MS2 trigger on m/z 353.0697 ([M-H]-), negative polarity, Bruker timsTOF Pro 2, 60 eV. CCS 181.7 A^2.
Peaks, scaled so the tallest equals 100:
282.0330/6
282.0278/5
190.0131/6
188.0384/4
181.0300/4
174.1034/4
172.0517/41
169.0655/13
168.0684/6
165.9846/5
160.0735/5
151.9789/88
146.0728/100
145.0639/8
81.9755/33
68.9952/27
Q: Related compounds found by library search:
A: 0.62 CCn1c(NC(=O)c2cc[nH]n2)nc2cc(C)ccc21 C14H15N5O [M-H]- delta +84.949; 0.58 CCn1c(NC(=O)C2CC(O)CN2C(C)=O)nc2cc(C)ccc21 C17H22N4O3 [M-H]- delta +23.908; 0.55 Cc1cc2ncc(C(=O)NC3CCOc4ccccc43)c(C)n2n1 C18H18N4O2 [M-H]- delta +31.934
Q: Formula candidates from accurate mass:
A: C10H16F5N2O4P (+0.5 ppm), C10H8F6N8 (-1.8 ppm), C15H13F3N4OS (+2.1 ppm), C20H10F4N2 (-2.9 ppm), C13H19FO8S (-4.2 ppm); 127 CHNOPSFCl formulas within 10 ppm
Q: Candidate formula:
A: C15H13F3N4OS
Q: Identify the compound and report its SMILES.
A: CCn1c(NC(=O)c2csc(C(F)(F)F)n2)nc2cc(C)ccc21
